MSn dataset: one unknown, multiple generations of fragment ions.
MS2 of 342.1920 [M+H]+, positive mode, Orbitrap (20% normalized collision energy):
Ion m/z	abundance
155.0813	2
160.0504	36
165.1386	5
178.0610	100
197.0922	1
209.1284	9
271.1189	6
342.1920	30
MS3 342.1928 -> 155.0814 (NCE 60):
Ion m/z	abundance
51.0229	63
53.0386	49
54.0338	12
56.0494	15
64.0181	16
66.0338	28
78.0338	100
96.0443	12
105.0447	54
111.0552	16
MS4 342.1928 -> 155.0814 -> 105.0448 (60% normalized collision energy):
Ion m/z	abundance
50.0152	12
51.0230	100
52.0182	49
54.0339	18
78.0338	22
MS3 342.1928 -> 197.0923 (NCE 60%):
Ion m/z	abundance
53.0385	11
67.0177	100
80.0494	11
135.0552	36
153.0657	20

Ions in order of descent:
C18H24N5O2+ -(C11H13N3)-> C7H11N2O2+ -(CH6O2)-> C6H5N2+
Formula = C18H23N5O2
Smiles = Cc1ccn2ncc(C(=O)N3CCCC(C(=O)NCC4CC4)C3)c2n1
